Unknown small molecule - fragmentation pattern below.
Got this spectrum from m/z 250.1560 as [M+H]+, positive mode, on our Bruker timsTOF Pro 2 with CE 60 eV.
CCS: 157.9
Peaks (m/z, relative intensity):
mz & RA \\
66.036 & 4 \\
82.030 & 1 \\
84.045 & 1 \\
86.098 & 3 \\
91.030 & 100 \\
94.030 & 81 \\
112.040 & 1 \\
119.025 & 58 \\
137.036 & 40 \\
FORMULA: C13H19N3O2
SMILES: CCOc1cccc(NC(=O)N(CC)C2CC2)n1
